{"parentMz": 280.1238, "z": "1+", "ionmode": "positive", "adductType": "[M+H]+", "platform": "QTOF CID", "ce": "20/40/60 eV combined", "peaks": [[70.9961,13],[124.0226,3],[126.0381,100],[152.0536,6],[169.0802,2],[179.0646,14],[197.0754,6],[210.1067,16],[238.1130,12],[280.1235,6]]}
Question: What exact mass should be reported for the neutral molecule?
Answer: 279.1154
Question: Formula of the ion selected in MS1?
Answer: C12H18N5OS+
Question: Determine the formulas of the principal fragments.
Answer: 238.1130 C10H16N5S+; 126.0381 C6H8NS+
Question: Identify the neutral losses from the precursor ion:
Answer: C2H2O (ketene) to 238.1130
Question: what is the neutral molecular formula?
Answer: C12H17N5OS
Question: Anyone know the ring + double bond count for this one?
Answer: 7
Question: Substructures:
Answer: amide; thiazole
Question: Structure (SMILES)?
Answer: CCc1nc(Cn2cc(CN(C)C(C)=O)nn2)cs1
